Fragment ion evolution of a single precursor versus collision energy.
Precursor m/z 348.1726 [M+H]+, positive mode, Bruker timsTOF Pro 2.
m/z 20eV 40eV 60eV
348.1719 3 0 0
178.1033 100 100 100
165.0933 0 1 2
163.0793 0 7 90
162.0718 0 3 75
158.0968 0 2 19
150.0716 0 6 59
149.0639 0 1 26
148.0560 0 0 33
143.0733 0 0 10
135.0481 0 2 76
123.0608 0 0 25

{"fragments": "178.1033 C11H13FN+; 163.0793 C10H10FN+; 162.0718 C10H9FN+; 158.0968 C11H12N+; 150.0716 C9H9FN+; 149.0639 C9H8FN+; 148.0560 C9H7FN+; 143.0733 C10H9N+", "formula": "C18H22FN3O3", "smiles": "COC1(c2nnc(CN3CCCc4ccc(C)c(F)c43)o2)CCOC1"}
